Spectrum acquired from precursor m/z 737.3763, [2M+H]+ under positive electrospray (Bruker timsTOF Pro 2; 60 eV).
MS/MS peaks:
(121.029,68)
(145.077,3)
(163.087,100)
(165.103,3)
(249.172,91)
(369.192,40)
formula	C20H24N4O3
fragments	249.172 C13H21N4O+; 163.087 C9H11N2O+; 121.029 C7H5O2+
smiles	Cc1ncc(C(=O)N2CCN(C(=O)c3ccc(O)cc3)CC2)c(C(C)C)n1
